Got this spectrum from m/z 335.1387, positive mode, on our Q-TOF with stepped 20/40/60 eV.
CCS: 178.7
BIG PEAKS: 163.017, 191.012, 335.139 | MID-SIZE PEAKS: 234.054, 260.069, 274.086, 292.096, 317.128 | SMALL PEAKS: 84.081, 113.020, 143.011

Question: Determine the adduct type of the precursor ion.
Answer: [M+H]+
Question: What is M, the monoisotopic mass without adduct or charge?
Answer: 334.1304
Question: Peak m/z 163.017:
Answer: C7H3F4+
Question: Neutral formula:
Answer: C15H18F4N2O2
Question: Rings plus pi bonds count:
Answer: 6
Question: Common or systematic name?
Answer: 1-{4-[4-fluoro-3-(trifluoromethyl)benzoyl]piperazin-1-yl}propan-2-ol
Question: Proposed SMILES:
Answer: CC(O)CN1CCN(C(=O)c2ccc(F)c(C(F)(F)F)c2)CC1
